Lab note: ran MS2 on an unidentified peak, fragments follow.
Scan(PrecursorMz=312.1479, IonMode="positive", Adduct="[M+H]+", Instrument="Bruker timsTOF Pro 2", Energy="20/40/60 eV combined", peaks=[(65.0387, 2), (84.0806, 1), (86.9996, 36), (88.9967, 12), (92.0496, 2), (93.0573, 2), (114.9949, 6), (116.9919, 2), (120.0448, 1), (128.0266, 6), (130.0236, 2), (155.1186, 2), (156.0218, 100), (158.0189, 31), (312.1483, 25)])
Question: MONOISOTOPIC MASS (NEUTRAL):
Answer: 311.1401
Question: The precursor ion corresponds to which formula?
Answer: C15H23ClN3O2+
Question: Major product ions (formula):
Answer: 156.0218 C7H7ClNO+, 128.0266 C6H7ClN+
Question: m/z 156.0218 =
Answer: C7H7ClNO+
Question: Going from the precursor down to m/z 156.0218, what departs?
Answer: C8H16N2O
Question: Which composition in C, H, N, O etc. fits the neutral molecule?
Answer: C15H22ClN3O2
Question: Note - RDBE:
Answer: 6
Question: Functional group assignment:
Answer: lactam; methoxy; tertiary amine; pyridine; aryl chloride
Question: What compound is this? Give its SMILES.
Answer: COc1ncc(CN2CCCCCNC(=O)CC2)cc1Cl
